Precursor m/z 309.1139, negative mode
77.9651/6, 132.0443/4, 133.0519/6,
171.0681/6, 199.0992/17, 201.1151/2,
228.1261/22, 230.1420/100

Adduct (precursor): [M-H]-. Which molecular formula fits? C12H18N6O2S. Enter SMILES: NS(=O)(=O)NCC1CCCN(c2ncnc3[nH]ccc23)C1. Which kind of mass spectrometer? Bruker timsTOF Pro 2. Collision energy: 40 eV. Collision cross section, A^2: 161.9.
